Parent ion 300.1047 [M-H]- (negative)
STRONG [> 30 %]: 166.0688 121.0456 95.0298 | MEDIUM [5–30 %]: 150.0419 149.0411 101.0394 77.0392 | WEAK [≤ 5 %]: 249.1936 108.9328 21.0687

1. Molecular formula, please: C17H16FNO3
2. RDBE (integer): 10
3. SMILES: c1(CNC(=O)CCc2ccc(F)cc2)ccc(C(=O)O)cc1
4. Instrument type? Bruker timsTOF Pro 2
5. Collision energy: 60 eV
6. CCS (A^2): 183.3
